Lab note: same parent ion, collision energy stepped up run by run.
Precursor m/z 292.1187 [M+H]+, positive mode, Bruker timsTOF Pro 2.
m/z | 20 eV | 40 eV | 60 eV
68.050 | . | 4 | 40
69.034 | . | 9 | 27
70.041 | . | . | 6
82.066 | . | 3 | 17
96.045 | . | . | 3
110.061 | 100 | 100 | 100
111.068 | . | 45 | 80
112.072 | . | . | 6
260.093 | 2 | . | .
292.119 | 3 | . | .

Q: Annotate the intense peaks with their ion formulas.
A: 111.068 C6H9NO+; 110.061 C6H8NO+; 82.066 C5H8N+; 68.050 C4H6N+
Q: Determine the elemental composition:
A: C15H17NO5
Q: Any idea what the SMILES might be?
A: COC(=O)c1ccc(OCc2nc(C)c(C)o2)c(OC)c1
